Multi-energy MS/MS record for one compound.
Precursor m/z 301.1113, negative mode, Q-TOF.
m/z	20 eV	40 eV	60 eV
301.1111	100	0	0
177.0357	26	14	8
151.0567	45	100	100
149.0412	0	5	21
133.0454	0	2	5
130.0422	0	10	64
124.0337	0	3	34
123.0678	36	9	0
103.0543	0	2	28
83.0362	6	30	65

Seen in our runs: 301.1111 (C15H14FN4O2-) tops the low-energy scan, 151.0567 (C9H8FO-) tops the high-energy scan.
What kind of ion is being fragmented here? [M-H]-
Which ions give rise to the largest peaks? 177.0357 C10H6FO2-; 151.0567 C9H8FO-; 149.0412 C9H6FO-; 123.0678 C5H7N4-; 103.0543 C8H7-; 83.0362 C2H3N4-
Predicted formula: C15H15FN4O2
Elucidated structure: O=C(Nc1nncn1C1CC1)C1CCOc2c(F)cccc21
